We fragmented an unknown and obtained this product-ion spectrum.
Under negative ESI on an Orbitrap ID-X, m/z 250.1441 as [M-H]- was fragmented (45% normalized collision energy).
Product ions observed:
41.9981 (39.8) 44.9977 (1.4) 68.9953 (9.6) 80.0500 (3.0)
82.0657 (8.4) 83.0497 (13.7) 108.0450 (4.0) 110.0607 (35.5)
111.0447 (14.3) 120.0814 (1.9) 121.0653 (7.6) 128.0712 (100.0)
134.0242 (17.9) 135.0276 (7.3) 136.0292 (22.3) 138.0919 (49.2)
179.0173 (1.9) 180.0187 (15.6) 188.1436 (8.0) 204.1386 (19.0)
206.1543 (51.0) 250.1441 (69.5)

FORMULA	C14H21NO3
SMILES	O=C(NC1(C(=O)O)CCCC1)C1CC12CCCC2
